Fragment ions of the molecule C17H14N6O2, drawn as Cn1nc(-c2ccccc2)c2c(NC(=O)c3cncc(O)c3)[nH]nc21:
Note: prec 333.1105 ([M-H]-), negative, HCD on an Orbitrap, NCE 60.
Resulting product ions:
strong (>30%): 182.0595 197.0830
medium (5-30%): 41.9982 64.0062 65.0141 93.0216 135.0198 168.0567
